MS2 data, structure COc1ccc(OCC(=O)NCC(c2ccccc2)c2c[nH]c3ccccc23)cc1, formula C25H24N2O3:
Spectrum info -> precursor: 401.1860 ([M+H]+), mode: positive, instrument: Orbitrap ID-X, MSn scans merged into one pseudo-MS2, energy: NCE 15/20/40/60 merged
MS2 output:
51.0229 13
77.0385 17 C6H5+
79.0541 4 C6H7+
95.0490 8 C6H7O+
103.0541 71 C8H7+
109.0646 15 C7H9O+
115.0542 9 C9H7+
117.0697 17
118.0650 5 C8H8N+
118.0776 6
120.0807 13 C8H10N+
125.0595 5 C7H9O2+
132.0807 21 C9H10N+
137.0596 21 C8H9O2+
142.0651 13 C10H8N+
161.0834 5 C10H11NO+
204.0808 7 C15H10N+
205.0885 8 C15H11N+
220.1120 100 C16H14N+
284.1282 32 C17H18NO3+
